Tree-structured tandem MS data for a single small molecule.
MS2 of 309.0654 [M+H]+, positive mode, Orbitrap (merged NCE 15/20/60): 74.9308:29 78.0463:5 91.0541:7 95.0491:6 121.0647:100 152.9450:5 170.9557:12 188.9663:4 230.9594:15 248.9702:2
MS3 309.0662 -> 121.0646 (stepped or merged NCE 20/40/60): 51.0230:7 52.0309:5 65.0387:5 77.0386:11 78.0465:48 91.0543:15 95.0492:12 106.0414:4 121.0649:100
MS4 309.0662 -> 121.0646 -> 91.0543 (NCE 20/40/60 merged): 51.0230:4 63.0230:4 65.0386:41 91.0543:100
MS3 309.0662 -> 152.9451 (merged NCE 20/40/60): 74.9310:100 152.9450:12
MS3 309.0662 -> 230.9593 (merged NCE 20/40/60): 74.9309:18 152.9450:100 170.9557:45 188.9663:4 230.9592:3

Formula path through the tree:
C12H13N4O4S+ -(C4H4N4O3S)-> C8H9O+ -(CH2O)-> C7H7+
formula	C12H12N4O4S
class	Organoheterocyclic compounds > Azoles > Thiazoles
smiles	COc1ccc(CNC(=O)Nc2ncc([N+](=O)[O-])s2)cc1
name	AR-A014418
